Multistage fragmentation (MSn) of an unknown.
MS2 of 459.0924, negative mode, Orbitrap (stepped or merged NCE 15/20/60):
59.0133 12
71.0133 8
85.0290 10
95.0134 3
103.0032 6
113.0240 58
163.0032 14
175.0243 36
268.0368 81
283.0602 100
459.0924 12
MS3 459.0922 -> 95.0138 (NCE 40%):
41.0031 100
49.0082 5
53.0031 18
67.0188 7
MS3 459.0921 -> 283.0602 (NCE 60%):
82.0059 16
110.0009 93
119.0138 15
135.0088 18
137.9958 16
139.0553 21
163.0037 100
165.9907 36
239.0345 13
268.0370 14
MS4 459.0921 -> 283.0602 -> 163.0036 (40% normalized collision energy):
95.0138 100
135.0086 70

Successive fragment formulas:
C22H19O11- -(C17H16O9)-> C5H3O2-
C22H19O11- -(C6H8O6)-> C16H11O5-
Q: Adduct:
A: [M-H]-
Q: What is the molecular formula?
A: C22H20O11
Q: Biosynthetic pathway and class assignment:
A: Shikimates and Phenylpropanoids > Flavonoids
Q: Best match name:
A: Wogonoside
Q: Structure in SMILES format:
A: COc1c(OC2OC(C(=O)O)C(O)C(O)C2O)cc(O)c2c(=O)cc(-c3ccccc3)oc12
Q: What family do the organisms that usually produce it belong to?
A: Lamiaceae
